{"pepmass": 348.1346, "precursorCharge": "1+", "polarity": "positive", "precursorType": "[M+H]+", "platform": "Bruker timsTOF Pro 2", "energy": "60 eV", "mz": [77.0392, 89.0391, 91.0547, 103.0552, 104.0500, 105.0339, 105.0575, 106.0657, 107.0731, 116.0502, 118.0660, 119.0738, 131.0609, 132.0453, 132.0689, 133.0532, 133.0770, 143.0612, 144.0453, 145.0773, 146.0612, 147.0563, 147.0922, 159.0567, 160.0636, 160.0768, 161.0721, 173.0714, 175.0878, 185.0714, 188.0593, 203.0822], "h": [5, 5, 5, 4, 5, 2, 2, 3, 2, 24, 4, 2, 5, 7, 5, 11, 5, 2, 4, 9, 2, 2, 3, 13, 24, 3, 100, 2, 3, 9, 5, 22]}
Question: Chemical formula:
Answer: C20H17N3O3
Question: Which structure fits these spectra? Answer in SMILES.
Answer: CN1C(=O)CCc2cc(NC(=O)c3cc(-c4ccccc4)no3)ccc21
